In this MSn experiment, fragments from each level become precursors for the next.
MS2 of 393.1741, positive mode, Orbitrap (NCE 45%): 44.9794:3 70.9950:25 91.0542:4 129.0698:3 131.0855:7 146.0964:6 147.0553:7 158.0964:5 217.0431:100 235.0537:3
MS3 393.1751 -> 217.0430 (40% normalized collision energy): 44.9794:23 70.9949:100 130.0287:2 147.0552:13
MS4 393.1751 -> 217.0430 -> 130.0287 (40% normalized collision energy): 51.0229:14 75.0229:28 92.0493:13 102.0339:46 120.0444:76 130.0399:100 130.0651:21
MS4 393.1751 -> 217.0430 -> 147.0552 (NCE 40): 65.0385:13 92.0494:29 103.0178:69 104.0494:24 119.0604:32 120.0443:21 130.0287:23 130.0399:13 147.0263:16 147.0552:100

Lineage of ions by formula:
C22H25N4OS+ -(C11H16N2)-> C11H9N2OS+
{"adduct": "[M+H]+", "formula": "C22H24N4OS", "smiles": "NCC1CN(Cc2csc(-c3ccc(C(N)=O)cc3)n2)CC1c1ccccc1"}
